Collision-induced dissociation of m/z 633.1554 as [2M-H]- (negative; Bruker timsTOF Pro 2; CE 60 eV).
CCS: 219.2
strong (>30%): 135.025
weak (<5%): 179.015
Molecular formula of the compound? C15H12FN3O4. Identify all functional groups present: ester; amide; benzene ring; furan; pyrazole; aryl fluoride. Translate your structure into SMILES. O=C(NCCOC(=O)c1cc2cc(F)ccc2o1)c1ccn[nH]1. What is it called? 2-[(1H-pyrazol-5-yl)formamido]ethyl 5-fluoro-1-benzofuran-2-carboxylate.
